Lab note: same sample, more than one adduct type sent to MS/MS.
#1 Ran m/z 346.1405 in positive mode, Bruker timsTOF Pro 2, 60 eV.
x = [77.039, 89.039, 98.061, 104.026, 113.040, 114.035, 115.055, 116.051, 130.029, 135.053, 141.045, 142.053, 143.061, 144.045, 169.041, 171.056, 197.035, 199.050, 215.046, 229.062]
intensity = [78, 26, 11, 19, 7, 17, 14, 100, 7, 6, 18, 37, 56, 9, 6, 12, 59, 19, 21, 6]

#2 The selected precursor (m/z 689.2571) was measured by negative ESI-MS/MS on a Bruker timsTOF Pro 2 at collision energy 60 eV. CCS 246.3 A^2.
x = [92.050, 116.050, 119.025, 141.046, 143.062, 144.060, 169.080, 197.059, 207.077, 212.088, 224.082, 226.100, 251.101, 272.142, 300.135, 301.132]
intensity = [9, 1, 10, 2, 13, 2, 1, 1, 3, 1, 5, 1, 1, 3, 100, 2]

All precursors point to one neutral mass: 345.1332 from 346.1405 as [M+H]+, 345.1322 from 689.2571 as [2M-H]-.
1. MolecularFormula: C17H19N3O5
2. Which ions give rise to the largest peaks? from the [M+H]+ precursor, 215.046 C11H7N2O3+; 197.035 C11H5N2O2+; 143.061 C9H7N2+; 142.053 C9H6N2+; 77.039 C6H5+
3. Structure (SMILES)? COCC1CN(C(=O)c2cc(C(=O)O)nn2-c2ccccc2)CCO1
